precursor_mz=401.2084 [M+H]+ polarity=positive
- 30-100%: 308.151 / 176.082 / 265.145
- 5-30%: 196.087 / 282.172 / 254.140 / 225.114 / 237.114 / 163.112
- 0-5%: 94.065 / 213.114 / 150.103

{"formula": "C23H24N6O", "fragments": "308.151 C17H18N5O+, 265.145 C16H17N4+, 176.082 C9H10N3O+", "smiles": "O=C(Nc1ccccc1)N1CCC(Nc2nc(-c3cccnc3)nc3c2CCC3)C1", "instrument": "Orbitrap ID-X", "collision_energy": "NCE 60"}
